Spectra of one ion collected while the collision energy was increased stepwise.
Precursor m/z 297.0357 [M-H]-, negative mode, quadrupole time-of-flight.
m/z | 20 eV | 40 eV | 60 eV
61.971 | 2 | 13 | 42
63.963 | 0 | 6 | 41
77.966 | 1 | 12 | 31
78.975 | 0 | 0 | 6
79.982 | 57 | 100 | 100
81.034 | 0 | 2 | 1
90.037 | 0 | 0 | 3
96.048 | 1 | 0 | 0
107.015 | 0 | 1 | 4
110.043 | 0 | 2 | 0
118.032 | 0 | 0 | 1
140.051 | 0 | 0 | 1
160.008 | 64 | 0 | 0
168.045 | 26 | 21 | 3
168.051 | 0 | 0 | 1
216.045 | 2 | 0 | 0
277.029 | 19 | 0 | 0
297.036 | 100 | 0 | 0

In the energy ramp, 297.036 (C12H10FN2O4S-) starts as the base peak and 79.982 (H2NO2S-) ends as it.
- Exercise: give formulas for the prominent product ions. 277.029 C12H9N2O4S-, 168.045 C11H6NO-, 160.008 C5H6NO3S-, 79.982 H2NO2S-, 77.966 NO2S-, 63.963 O2S-, 61.971 NOS-
- Write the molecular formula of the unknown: C12H11FN2O4S
- Assigned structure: Cc1oc(C(=O)Nc2ccccc2F)cc1S(N)(=O)=O
